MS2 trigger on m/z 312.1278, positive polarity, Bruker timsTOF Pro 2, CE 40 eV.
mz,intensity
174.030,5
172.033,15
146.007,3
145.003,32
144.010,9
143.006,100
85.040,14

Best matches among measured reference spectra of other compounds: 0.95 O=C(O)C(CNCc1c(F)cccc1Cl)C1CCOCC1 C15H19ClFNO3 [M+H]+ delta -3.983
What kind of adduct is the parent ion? [M+H]+
Assigned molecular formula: C15H19ClFN3O
Single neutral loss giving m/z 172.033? C7H12N2O
Which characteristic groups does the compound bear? tertiary amine; benzene ring; aryl fluoride; aryl chloride
Deduced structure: Cc1nnc(CN(Cc2cc(F)ccc2Cl)C(C)(C)C)o1
